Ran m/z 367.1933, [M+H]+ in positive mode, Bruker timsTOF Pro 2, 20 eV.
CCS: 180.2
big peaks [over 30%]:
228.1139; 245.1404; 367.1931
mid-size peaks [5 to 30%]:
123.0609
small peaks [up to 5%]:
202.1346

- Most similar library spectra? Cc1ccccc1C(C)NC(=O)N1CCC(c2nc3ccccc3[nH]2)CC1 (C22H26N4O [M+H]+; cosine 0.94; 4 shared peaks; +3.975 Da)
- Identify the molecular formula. C21H23FN4O
- Structure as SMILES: CC(NC(=O)N1CCC(c2nc3ccccc3[nH]2)CC1)c1ccc(F)cc1
